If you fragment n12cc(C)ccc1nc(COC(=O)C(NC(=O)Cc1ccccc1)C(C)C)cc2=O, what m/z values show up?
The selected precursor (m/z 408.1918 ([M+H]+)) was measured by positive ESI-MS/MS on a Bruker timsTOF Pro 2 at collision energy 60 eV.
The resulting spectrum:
Major: 72.0817 91.0551 145.0766 173.0715 191.0819
Moderate: 119.0614 135.0922 161.0714
Minor: 121.0768
Collision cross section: 196.6
